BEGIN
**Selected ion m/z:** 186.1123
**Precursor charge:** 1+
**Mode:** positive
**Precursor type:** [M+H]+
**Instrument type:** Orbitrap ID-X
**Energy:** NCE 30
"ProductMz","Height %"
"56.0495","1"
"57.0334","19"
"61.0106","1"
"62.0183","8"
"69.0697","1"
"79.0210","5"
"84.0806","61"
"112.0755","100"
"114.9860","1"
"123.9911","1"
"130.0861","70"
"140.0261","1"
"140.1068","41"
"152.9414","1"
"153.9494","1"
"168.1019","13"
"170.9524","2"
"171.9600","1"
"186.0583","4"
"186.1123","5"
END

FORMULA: C9H15NO3
SMILES: CCC(=O)N1CCCC(C(=O)O)C1
